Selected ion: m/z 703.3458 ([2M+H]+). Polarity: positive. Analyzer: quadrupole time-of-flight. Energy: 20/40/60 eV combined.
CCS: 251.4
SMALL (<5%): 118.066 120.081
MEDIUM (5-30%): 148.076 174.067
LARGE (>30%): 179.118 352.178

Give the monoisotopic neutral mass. 351.1695. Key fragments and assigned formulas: 352.178 C19H22N5O2+; 179.118 C10H15N2O+; 174.067 C9H8N3O+; 148.076 C9H10NO+. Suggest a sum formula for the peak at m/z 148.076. C9H10NO+. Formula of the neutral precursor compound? C19H21N5O2. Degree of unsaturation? 12. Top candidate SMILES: CNC(=O)c1ccc(CN(C)Cc2c(O)nnn2-c2ccccc2)cc1.
